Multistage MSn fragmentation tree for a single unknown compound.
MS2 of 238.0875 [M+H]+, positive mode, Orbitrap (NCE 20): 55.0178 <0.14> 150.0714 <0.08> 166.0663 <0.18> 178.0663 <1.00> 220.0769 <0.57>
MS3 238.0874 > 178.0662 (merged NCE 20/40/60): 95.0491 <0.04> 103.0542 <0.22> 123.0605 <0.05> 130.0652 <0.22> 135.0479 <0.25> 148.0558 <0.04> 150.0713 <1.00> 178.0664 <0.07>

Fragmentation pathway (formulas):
C12H13FNO3+ -(C2H4O2)-> C10H9FNO+
Elemental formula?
C12H12FNO3
What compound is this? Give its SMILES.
O=C(O)CCN1C(=O)CCc2cc(F)ccc21
